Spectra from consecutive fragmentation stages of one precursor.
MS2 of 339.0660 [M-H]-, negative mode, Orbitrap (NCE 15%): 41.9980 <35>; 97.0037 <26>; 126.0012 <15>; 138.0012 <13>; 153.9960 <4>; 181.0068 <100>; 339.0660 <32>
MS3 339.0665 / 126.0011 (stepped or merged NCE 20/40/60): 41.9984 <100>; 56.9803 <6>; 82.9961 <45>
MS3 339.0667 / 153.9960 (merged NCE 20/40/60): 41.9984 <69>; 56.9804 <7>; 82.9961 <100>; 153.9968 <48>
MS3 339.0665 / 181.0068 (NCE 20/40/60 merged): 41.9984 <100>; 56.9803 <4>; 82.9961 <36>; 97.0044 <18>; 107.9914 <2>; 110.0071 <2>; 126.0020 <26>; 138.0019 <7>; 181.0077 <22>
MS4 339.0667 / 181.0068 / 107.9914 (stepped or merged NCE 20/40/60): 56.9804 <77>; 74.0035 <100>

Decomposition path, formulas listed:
C15H11N6O2S-, minus C10H7N5O gives C5H4NOS-
Formula: C15H12N6O2S
Name: N-{[3-(1-methyl-1H-1,2,3-benzotriazol-6-yl)-1,2,4-oxadiazol-5-yl]methyl}thiophene-2-carboxamide
Smiles: Cn1nnc2ccc(-c3noc(CNC(=O)c4cccs4)n3)cc21
